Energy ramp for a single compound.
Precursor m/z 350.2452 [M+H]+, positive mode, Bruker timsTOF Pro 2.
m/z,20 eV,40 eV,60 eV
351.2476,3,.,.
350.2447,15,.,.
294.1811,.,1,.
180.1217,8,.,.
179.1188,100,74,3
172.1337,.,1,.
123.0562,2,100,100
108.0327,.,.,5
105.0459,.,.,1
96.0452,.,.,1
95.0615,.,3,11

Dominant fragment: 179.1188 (C10H15N2O+) at low energy, 123.0562 (C6H7N2O+) at high energy.
fragments: 179.1188 C10H15N2O+, 123.0562 C6H7N2O+, 95.0615 C5H7N2+
formula: C19H31N3O3
smiles: CCc1c(C(=O)N2CCC(C(=O)OC)C2C(C)C)cnn1CC(C)C
